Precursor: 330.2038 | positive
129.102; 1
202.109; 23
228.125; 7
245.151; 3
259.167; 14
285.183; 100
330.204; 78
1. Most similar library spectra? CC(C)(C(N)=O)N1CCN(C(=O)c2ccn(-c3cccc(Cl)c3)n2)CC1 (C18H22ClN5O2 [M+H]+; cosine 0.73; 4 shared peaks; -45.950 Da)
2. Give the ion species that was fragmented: [M+H]+
3. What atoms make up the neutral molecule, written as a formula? C16H23N7O
4. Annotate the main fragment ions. 285.183 C15H21N6+, 259.167 C13H19N6+, 228.125 C12H14N5+, 202.109 C10H12N5+
5. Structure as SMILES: Cc1cc(-n2cccn2)nc(N2CCN(C(C)(C)C(N)=O)CC2)n1
6. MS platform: Orbitrap ID-X
7. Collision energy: NCE 20%
